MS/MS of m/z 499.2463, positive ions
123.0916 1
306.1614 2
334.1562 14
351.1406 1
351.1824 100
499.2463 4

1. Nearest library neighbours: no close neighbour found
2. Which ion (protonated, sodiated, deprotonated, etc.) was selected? [M+H]+
3. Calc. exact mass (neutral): 498.2379
4. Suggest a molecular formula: C28H30N6O3
5. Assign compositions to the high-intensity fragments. 351.1824 C20H23N4O2+, 334.1562 C20H20N3O2+
6. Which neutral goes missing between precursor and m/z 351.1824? C8H8N2O
7. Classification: 1,4-benzodiazepines
8. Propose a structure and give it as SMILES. CNc1cccc(NC(=O)NC2N=C(c3ccccn3)c3ccccc3N(CC(=O)C(C)(C)C)C2=O)c1
9. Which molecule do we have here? Sograzepide
10. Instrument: Orbitrap ID-X
11. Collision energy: NCE 15%
